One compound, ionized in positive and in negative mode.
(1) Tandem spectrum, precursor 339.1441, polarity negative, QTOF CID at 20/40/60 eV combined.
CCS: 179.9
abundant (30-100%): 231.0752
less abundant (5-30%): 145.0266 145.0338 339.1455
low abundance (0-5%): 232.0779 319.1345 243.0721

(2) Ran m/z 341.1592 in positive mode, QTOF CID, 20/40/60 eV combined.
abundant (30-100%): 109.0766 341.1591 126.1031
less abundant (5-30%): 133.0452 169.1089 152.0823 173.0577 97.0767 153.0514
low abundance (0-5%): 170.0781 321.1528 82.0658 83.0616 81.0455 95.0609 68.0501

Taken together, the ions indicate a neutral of 340.1514 from 339.1441 as [M-H]-, 340.1519 from 341.1592 as [M+H]+.
Q: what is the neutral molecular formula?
C16H19F3N4O
Peak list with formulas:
from the [M-H]- precursor, 231.0752 C10H10F3N2O-, 145.0266 C7H4F3-
Give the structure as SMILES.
CC(NC(=O)NCCc1ccnn1C)c1ccc(C(F)(F)F)cc1
Can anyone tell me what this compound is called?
3-[2-(1-methyl-1H-pyrazol-5-yl)ethyl]-1-[(1R)-1-[4-(trifluoromethyl)phenyl]ethyl]urea
